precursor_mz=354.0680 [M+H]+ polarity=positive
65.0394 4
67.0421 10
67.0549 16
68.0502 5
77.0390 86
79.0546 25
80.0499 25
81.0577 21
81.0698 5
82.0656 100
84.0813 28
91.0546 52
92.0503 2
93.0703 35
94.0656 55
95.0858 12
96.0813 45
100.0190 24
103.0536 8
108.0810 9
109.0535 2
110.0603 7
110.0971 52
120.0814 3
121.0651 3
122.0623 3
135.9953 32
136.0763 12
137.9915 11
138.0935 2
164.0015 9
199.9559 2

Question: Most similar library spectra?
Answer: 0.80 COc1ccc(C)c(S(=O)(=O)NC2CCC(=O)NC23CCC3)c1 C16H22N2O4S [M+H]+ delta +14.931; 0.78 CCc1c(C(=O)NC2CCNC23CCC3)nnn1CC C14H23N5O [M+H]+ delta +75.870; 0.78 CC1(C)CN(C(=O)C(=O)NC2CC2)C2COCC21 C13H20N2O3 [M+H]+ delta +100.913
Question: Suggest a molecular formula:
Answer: C15H16ClN3O3S
Question: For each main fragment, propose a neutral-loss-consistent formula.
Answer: 110.0971 C7H12N+; 94.0656 C6H8N+; 91.0546 C7H7+; 82.0656 C5H8N+; 77.0390 C6H5+
Question: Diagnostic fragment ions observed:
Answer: 84.0813 = tetrahydropyridinium (piperidine type); 77.0390 = phenyl
Question: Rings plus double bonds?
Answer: 9
Question: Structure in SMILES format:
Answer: c1(Cl)cccc(S(=O)(=O)NC2CCC(=O)NC23CCC3)c1C#N
Question: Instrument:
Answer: Bruker timsTOF Pro 2
Question: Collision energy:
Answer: 60 eV
Question: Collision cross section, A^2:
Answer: 172.6
